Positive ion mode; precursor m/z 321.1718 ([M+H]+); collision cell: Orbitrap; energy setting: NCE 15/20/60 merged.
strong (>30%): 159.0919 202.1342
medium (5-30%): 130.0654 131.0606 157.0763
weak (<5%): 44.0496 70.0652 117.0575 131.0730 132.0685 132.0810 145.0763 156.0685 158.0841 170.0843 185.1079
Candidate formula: C19H20N4O. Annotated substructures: aniline nitrogen, urea, benzene ring, indole, piperazine. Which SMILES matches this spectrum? O=C(Nc1ccccc1)N1CCN(c2cccc3[nH]ccc23)CC1. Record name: iGOT1-01.
